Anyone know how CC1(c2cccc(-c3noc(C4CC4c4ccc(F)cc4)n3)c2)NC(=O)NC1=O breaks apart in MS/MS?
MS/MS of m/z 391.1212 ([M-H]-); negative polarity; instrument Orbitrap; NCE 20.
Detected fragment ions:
high: m/z 391.1209 [C21H16FN4O3-]
mid: m/z 186.0665 [C10H8N3O-], 229.0724 [C11H9N4O2-]
low: m/z 89.0239
